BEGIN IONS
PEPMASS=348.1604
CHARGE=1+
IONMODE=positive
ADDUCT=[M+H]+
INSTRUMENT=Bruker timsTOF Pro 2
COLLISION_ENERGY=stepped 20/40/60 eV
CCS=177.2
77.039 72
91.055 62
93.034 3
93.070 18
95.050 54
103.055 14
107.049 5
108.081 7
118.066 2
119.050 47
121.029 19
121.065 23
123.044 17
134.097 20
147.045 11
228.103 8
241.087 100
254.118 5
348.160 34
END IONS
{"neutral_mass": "347.1521", "formula": "C22H21NO3", "groups": "amide, benzene ring", "name": "N-(2-methylphenyl)-2-(2-phenoxyethoxy)benzamide", "smiles": "Cc1ccccc1NC(=O)c1ccccc1OCCOc1ccccc1"}
